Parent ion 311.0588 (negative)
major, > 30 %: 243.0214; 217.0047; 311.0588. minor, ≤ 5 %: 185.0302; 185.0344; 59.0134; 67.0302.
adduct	[M-H]-
neutral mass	312.0657
candidate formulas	C9H17ClN4O4S (+0.6 ppm), C8H17N4O5PS (+1.1 ppm), C13H11F3N4S (+1.4 ppm), C15H17FO2S2 (+2.2 ppm), C10H9F5N4O2 (+4.8 ppm); 72 CHNOPSFCl formulas within 10 ppm
formula	C13H11F3N4S
fragments	243.0214 C10H6F3N2S-; 217.0047 C8H4F3N2S-
groups	nitrile; thioether; pyridine; imidazole; trifluoromethyl
smiles	Cc1cc(C(F)(F)F)c(C#N)c(SCCn2ccnc2)n1
instrument	Bruker timsTOF Pro 2
collision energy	20 eV
ccs	162.9
